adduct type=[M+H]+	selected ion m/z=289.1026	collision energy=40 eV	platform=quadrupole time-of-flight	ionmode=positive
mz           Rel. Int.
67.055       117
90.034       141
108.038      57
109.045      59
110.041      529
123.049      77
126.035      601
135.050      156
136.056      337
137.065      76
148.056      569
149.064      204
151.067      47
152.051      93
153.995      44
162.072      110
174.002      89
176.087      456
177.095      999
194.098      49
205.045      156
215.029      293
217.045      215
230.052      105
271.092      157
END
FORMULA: C12H17FN2O3S
SMILES: CNS(=O)(=O)c1ccc(NC2CCCC2O)c(F)c1
